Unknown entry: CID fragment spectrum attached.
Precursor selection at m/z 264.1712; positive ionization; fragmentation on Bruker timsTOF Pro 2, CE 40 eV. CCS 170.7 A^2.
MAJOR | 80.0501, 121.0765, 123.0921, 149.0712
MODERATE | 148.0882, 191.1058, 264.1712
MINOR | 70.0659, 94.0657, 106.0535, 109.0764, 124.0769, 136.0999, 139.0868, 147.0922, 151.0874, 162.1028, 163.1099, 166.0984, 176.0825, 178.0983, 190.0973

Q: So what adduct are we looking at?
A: [M+H]+
Q: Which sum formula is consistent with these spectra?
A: C14H21N3O2
Q: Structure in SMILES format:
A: Cc1nc(C)c(C(=O)NC2COCC2(C)C)nc1C
